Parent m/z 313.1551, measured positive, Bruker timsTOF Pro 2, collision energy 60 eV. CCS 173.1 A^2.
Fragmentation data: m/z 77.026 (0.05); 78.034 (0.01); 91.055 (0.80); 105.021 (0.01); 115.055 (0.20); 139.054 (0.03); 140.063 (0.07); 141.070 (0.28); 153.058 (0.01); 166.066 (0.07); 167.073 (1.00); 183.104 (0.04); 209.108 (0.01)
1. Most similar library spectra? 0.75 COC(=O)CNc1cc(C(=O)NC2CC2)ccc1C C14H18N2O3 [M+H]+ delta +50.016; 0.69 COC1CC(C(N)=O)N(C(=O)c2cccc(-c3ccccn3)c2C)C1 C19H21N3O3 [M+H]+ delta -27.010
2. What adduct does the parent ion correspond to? [M+H]+
3. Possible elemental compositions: C18H20N2O3 (+1.4 ppm), C8H21FN8O2S (-4.5 ppm), C16H19F3N2O (+9.2 ppm); 37 CHNOPSFCl formulas within 10 ppm
4. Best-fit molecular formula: C18H20N2O3
5. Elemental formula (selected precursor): C18H21N2O3+
6. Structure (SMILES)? CCC(Cc1ccccc1)N(C)C(=O)c1ccnc(C(=O)O)c1
7. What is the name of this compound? 4-[methyl(1-phenylbutan-2-yl)carbamoyl]pyridine-2-carboxylic acid
